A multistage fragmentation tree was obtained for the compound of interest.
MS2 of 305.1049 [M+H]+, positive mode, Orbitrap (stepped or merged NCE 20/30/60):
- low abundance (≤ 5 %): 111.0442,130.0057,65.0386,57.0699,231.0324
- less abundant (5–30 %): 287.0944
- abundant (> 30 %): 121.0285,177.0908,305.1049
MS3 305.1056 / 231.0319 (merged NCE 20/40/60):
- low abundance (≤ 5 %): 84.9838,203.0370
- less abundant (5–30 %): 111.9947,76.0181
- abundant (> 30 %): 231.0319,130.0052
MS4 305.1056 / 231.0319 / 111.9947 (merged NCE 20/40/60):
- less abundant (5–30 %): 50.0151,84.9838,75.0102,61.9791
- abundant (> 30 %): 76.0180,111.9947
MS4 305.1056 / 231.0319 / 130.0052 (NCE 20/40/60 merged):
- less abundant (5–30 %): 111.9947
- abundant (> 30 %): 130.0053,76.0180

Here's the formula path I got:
C16H18ClN2O2+, minus C4H10O gives C12H8ClN2O+, minus C7H5NO gives C5H3ClN+
{"formula": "C16H17ClN2O2", "smiles": "CCCCOc1ccc(C(=O)Nc2ccc(Cl)cn2)cc1"}
